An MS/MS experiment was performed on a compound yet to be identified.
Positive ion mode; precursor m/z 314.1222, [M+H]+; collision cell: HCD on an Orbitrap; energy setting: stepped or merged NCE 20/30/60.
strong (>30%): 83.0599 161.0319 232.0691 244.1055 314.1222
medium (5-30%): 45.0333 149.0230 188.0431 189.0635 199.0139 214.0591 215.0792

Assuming [M+H]+, what neutral mass results? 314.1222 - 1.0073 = 313.1149 Da.
How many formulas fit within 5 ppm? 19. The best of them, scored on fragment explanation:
C13H14F3N5O -0.4 ppm, 96%
C9H20ClN5O5 -1.2 ppm, 96%
C8H20FN7OS2 -1.8 ppm, 96%
C11H19N7S2 +1.9 ppm, 92%
C10H15N7O5 +4.7 ppm, 78%
Candidates C13H14F3N5O and C9H20ClN5O5 share identical fragment coverage; final call C13H14F3N5O (-0.4 ppm, RDBE 8).
How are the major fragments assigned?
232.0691 C9H9F3N3O+, loss of C4H6N2
214.0591 C9H7F3N3+, loss of C4H8N2O
188.0431 C7H5F3N3+, loss of C6H10N2O
161.0319 C6H4F3N2+, loss of C7H11N3O
83.0599 C4H7N2+, loss of C9H8F3N3O
Fragmentation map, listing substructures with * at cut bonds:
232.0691 *CCNC(=O)c1cc(C(F)(F)F)nc(C)n1
161.0319 *c1cc(C(F)(F)F)nc(C)n1
83.0599 *n1ccnc1C
Compound: Cc1nc(C(=O)NCCn2ccnc2C)cc(C(F)(F)F)n1; Formula: C13H14F3N5O
